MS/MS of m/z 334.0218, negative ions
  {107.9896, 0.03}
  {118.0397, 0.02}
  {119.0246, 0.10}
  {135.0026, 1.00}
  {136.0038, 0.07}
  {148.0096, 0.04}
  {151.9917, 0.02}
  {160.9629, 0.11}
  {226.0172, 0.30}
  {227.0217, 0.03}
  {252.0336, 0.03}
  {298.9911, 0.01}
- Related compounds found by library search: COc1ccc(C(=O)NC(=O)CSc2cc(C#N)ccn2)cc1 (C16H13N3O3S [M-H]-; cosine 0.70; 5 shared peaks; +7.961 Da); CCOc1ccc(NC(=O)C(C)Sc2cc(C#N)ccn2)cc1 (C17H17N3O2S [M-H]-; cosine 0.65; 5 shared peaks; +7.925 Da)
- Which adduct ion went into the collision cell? [M-H]-
- Formula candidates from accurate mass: C15H11ClFN3OS (-1.4 ppm), C20H8ClF2N (-6.7 ppm), C15H6ClN7O (-9.4 ppm); 95 CHNOPSFCl formulas within 10 ppm
- Anyone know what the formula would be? C15H11ClFN3OS
- Key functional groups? amide; nitrile; thioether; benzene ring; pyridine; aryl fluoride; aryl chloride
- SMILES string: CC(Sc1cc(C#N)ccn1)C(=O)Nc1cc(Cl)ccc1F
- Instrument: Bruker timsTOF Pro 2
- Collision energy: 40 eV
- CCS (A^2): 185.7
